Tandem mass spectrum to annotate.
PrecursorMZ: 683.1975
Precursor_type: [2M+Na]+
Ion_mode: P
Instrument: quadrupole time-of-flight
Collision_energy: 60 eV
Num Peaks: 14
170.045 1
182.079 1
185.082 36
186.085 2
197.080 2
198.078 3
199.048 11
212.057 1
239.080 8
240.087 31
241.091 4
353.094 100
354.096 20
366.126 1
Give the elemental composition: C17H18N2O3S. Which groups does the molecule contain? amide; lactam; thioether; benzene ring; furan. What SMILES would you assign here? Cc1occc1SCC(=O)Nc1ccccc1N1CCCC1=O.
